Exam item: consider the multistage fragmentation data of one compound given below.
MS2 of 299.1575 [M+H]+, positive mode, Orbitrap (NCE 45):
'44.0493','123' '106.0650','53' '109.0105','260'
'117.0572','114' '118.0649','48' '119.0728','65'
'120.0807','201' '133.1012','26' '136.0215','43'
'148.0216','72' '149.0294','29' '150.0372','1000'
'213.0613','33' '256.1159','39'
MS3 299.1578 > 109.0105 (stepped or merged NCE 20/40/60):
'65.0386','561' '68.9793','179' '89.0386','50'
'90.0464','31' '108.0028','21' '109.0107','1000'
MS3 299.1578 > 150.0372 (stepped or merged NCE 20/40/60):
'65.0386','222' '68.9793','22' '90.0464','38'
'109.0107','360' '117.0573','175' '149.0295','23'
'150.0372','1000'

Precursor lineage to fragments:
C18H23N2S+ -(C12H18N2)-> C6H5S+
C18H23N2S+ -(C10H15N)-> C8H8NS+
formula: C18H22N2S
smiles: Cc1ccc(Sc2ccccc2N2CCNCC2)c(C)c1
name: Vortioxetine
